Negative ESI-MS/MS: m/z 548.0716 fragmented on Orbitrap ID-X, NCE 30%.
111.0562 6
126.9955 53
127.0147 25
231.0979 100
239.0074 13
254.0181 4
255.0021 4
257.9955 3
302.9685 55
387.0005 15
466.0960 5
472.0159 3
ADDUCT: [M-H]-
CANDIDATE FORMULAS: C21H22ClF2N3O8S (+0.8 ppm), C24H18ClF6NO5 (+2.0 ppm), C17H26F2N3O9PS2 (-5.0 ppm); 339 CHNOPSFCl formulas within 5 ppm
FORMULA: C21H22ClF2N3O8S
SMILES: COCCOC(=O)N1CCN(S(=O)(=O)c2cc(F)c(Oc3ccc(Cl)cc3)c(F)c2)C(C(=O)NO)C1
